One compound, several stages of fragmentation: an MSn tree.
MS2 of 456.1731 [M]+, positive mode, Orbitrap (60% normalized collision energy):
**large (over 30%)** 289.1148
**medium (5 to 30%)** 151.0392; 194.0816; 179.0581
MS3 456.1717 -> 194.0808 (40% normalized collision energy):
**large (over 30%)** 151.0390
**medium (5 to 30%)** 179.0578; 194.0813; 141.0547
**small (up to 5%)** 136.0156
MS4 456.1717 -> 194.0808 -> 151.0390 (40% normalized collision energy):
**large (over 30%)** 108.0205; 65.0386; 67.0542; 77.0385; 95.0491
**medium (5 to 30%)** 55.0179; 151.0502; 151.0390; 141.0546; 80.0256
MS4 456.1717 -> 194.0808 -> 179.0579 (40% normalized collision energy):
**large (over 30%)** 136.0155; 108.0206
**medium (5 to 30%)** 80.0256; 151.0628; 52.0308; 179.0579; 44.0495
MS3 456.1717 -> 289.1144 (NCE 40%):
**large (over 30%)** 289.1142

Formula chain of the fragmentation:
C28H27NO3P+ -(C18H15P)-> C10H12NO3+ -(C2H5N)-> C8H7O3+
C28H27NO3P+ -(C18H15P)-> C10H12NO3+ -(CH3)-> C9H9NO3+
C28H27NO3P+ -(C8H9NO3)-> C20H18P+
Which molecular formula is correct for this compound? C28H27NO3P+. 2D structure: COc1cc(C(=O)NCC[P+](c2ccccc2)(c2ccccc2)c2ccccc2)ccc1O.
